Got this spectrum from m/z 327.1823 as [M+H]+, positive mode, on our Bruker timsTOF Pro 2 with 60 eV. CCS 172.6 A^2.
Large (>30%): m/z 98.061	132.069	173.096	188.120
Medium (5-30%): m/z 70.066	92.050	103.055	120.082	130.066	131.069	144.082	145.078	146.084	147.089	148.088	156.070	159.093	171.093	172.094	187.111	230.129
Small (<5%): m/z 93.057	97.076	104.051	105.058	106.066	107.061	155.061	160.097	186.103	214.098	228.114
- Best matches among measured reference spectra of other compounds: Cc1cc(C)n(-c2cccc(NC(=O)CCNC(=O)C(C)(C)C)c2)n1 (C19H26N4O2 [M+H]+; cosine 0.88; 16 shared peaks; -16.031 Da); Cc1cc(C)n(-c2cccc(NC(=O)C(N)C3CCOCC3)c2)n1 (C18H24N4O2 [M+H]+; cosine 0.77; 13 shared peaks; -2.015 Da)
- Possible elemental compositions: C18H22N4O2 (+2.3 ppm), C18H30OS2 (+3.7 ppm), C10H26N6O4S (+4.3 ppm), C16H32Cl2O2 (-8.9 ppm); 33 CHNOPSFCl formulas within 10 ppm
- Suggest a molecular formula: C18H22N4O2
- Assign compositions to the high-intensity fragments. 188.120 C11H14N3+; 173.096 C12H13O+; 171.093 C11H11N2+; 146.084 C9H10N2+; 145.078 C9H9N2+; 132.069 C8H8N2+; 130.066 C9H8N+; 98.061 C5H8NO+
- Propose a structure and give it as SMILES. Cc1cc(C)n(-c2cccc(NC(=O)CC3CCCC(=O)N3)c2)n1
